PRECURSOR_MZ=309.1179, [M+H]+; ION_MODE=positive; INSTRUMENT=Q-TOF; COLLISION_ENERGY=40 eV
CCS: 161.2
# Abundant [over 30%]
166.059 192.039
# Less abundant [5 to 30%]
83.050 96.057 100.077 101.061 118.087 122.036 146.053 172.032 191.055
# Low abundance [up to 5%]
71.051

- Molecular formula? C11H15F3N4O3
- Which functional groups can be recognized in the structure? alcohol; urea; pyrazole; trifluoromethyl
- Output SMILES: O=C(Nc1ccn(CC(F)(F)F)n1)NC1(CO)CCOC1
